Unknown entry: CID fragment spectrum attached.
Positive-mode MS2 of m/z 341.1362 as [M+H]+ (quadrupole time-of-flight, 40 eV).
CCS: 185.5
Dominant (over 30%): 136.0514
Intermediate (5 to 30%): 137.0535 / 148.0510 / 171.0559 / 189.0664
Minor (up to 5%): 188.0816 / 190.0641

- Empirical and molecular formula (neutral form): C16H16N6O3
- Structure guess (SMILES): NC(=O)Nc1ccc(NC(=O)CCn2nc3ccccn3c2=O)cc1
- What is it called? N-[4-(carbamoylamino)phenyl]-3-{3-oxo-2H,3H-[1,2,4]triazolo[4,3-a]pyridin-2-yl}propanamide
